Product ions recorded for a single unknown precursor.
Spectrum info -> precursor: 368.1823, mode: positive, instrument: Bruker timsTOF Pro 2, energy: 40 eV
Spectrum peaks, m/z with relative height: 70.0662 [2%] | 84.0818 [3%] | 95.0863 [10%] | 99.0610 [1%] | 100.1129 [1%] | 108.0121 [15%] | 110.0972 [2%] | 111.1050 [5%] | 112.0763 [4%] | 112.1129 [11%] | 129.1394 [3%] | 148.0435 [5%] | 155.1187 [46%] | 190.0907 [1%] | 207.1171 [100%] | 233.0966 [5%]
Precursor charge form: [M+H]+. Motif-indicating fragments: 84.0818 = tetrahydropyridinium (piperidine type). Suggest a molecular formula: C15H27F2N3O3S. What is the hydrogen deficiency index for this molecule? 3. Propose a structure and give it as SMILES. CS(=O)(=O)NCCC1CCCCN1C(=O)NC1CCC(F)(F)CC1.
